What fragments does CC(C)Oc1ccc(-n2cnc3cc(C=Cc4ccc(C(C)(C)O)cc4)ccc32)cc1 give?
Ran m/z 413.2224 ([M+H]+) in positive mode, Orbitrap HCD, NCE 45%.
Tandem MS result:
tall (> 30 %) | 135.1168 / 353.1660 / 371.1769
medium (5–30 %) | 395.2137 / 413.2245
short (≤ 5 %) | 79.0541 / 81.0697 / 93.0697 / 107.0855 / 275.2128
